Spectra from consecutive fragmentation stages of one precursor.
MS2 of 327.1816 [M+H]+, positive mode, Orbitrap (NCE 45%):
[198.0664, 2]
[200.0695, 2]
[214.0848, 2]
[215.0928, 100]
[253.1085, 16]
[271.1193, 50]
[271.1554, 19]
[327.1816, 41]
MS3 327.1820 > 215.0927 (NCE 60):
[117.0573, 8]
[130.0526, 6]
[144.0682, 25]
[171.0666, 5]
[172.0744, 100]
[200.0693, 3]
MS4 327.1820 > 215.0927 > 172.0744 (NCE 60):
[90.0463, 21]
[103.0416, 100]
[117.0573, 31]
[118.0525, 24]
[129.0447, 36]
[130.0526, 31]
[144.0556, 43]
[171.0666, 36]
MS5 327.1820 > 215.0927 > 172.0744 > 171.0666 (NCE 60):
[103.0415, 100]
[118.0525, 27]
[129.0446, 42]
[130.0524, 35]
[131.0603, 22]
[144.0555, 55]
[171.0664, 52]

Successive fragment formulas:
C18H23N4O2+ -(C7H12O)-> C11H11N4O+
Question: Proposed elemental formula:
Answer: C18H22N4O2
Question: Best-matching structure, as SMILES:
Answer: CCC(=O)Nc1nn(CC(C)C)c2nc3ccc(OC)cc3cc12
